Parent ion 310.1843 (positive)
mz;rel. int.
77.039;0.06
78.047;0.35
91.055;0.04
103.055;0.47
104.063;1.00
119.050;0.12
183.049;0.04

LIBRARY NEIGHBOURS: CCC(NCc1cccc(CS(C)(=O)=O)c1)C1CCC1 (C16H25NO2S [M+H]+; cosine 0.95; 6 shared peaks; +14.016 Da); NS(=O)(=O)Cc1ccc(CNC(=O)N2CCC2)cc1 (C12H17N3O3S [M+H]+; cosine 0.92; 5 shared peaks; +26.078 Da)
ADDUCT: [M+H]+
CANDIDATE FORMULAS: C12H22F3N5O (-2.0 ppm), C17H27NO2S (+2.5 ppm), C9H23N7O5 (+3.1 ppm), C9H24ClN9O (-7.1 ppm), C14H31NO2S2 (-8.4 ppm); 16 CHNOPSFCl formulas within 10 ppm
FORMULA: C17H27NO2S
FRAGMENTS: 104.063 C8H8+; 103.055 C8H7+; 78.047 C6H6+
GROUPS: sulfone; secondary amine; benzene ring
SMILES: CC1CC(C)(C)CC1NCc1cccc(CS(C)(=O)=O)c1
INSTRUMENT: Bruker timsTOF Pro 2
COLLISION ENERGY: 60 eV
CCS: 174.1
